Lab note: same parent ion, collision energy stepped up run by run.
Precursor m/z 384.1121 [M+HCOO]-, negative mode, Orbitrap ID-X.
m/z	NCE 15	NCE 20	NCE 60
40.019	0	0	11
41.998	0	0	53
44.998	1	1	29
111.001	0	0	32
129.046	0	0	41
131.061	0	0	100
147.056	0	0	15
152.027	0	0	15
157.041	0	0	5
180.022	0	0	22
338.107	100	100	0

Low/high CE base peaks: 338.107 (C19H17ClN3O-) / 131.061 (C8H7N2-).
fragments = 338.107 C19H17ClN3O-, 180.022 C9H7ClNO-, 152.027 C8H7ClN-, 131.061 C8H7N2-, 129.046 C8H5N2-, 111.001 C6H4Cl-, 41.998 CNO-, 40.019 C2H2N-
formula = C19H18ClN3O
smiles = C(C(=O)NC1(c2ccc(Cl)cc2)CCC1)c1c[nH]c2ncccc12
